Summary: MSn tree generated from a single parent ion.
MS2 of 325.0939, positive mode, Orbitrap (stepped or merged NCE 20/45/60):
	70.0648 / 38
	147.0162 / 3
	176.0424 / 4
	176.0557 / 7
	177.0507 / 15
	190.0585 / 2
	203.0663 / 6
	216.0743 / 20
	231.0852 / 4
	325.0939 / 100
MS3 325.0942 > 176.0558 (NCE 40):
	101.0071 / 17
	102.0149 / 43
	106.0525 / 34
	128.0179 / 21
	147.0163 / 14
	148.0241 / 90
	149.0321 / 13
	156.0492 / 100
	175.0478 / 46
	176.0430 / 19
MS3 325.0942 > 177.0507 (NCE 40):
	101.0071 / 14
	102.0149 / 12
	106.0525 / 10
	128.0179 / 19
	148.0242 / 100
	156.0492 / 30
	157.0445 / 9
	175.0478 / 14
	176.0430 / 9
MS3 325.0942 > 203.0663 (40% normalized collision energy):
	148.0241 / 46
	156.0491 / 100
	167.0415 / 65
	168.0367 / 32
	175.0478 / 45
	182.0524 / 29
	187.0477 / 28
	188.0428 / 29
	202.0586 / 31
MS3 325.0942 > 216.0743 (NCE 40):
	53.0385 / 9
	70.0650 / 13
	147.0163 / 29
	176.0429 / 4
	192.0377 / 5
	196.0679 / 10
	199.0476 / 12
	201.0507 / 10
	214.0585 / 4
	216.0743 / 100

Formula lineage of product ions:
C11H16F3N4O2S+ -(C2H7NO2S)-> C9H9F3N3+
1. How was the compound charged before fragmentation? [M+H]+
2. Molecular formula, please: C11H15F3N4O2S
3. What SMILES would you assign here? c1nc(N2CCC(N(C)S(C)(=O)=O)C2)cc(C(F)(F)F)n1
